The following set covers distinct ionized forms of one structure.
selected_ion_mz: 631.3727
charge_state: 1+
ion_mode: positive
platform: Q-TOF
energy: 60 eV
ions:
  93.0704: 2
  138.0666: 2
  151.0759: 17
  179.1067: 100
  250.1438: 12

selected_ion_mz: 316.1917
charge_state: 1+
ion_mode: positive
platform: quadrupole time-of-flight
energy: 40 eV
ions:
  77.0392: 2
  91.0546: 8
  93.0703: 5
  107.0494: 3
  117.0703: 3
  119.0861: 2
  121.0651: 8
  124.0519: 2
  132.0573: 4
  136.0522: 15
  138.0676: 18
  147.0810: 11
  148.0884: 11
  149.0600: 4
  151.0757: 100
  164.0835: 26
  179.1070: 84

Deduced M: 315.1827 from 631.3727 as [2M+H]+, 315.1844 from 316.1917 as [M+H]+.
1. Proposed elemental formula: C19H25NO3
2. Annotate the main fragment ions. from the [2M+H]+ precursor, 250.1438 C14H20NO3+; 179.1067 C11H15O2+; 151.0759 C9H11O2+
3. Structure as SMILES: COc1ccc(CC(C)NC(=O)C2CC3C=CC2C3)cc1OC
